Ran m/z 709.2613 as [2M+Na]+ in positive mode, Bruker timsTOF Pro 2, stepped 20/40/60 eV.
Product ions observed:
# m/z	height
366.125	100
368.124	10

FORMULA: C18H21N3O2S
PRECURSOR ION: C36H42N6NaO4S2+
FRAGMENTS: 366.125 C18H21N3NaO2S+
